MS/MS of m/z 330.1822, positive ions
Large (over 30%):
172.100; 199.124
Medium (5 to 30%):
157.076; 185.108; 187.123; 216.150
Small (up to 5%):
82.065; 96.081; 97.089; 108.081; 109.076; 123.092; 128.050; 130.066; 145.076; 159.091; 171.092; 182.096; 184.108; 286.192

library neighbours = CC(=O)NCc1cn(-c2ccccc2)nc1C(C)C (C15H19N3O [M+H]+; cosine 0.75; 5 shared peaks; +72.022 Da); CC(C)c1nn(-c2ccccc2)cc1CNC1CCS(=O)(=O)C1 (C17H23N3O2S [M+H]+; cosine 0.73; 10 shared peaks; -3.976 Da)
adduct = [M+H]+
neutral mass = 329.1739
formula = C18H23N3O3
precursor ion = C18H24N3O3+
fragments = 286.192 C17H24N3O+, 216.150 C13H18N3+, 199.124 C13H15N2+, 187.123 C12H15N2+, 185.108 C12H13N2+, 172.100 C11H12N2+, 157.076 C10H9N2+, 82.065 C5H8N+
neutral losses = CO2 (carbon dioxide) to 286.192
rdbe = 9
smiles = CC(C)c1nn(-c2ccccc2)cc1CNC(=O)C(C)(C)C(=O)O
instrument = Bruker timsTOF Pro 2
collision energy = 40 eV
ccs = 184.0
